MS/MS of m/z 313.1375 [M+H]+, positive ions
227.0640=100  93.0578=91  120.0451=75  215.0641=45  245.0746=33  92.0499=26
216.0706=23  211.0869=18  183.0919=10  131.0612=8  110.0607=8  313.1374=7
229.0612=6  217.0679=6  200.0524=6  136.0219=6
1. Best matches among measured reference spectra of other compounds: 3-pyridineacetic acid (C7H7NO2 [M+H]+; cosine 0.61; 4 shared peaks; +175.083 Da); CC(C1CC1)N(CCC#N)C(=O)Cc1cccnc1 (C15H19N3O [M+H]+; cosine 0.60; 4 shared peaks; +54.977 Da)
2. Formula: C18H20N2OS
3. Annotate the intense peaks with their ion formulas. 245.0746 C13H13N2OS+, 227.0640 C13H11N2S+, 216.0706 C12H12N2S+, 215.0641 C12H11N2S+, 211.0869 C13H11N2O+, 120.0451 C7H6NO+, 93.0578 C6H7N+, 92.0499 C6H6N+
4. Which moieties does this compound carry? amide; thioether; benzene ring; pyridine
5. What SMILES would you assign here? Cc1ccc(C(=O)Nc2ccccc2SC2CCCC2)cn1
6. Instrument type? Bruker timsTOF Pro 2
7. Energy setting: 40 eV
8. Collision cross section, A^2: 180.9
